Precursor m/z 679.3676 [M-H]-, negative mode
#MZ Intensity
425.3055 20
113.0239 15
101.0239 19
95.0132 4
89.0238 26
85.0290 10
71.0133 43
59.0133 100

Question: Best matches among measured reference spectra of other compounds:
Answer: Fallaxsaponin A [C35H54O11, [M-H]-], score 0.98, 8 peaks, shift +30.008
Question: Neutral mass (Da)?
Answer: 680.3772
Question: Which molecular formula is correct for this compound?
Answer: C36H56O12
Question: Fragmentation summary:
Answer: 425.3055 C28H41O3-; 113.0239 C5H5O3-; 101.0239 C4H5O3-; 95.0132 C5H3O2-; 89.0238 C3H5O3-; 85.0290 C4H5O2-; 71.0133 C3H3O2-; 59.0133 C2H3O2-
Question: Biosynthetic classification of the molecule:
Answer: Terpenoids; Triterpenoids; Oleanane triterpenoids
Question: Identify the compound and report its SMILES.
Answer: CC1(C)CCC2(C(=O)O)CCC3(CO)C(=CCC4C5(C)CC(O)C(OC6OC(CO)C(O)C(O)C6O)C(C)(C(=O)O)C5CCC43C)C2C1
Question: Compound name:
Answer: Tenuifolin
Question: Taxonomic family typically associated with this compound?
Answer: Polygalaceae
Question: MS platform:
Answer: Orbitrap ID-X
Question: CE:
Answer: 60% (normalized)
